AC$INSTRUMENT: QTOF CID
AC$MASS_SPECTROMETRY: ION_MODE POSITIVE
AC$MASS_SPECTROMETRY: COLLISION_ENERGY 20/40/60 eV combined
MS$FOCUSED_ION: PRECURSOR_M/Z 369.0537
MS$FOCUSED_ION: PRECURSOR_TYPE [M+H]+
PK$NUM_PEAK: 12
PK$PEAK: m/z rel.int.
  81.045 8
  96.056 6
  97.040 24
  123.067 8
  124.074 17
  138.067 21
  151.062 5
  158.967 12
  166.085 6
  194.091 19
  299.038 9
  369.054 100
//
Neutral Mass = 368.0458
Candidate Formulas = C13H13ClN6O3S (+1.6 ppm), C9H21ClN2O7S2 (-3.9 ppm), C15H22Cl2O2S2 (+7.1 ppm), C21H14ClFOS (+7.2 ppm), C7H13Cl2F3N8O2 (-7.2 ppm); 178 CHNOPSFCl formulas within 10 ppm
Formula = C13H13ClN6O3S
Fragments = 158.967 C6H4ClOS+; 97.040 C4H5N2O+; 96.056 C4H6N3+; 81.045 C4H5N2+
Smiles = Cc1nc(Cn2nnc(NS(=O)(=O)c3ccc(Cl)cc3)c2C)no1
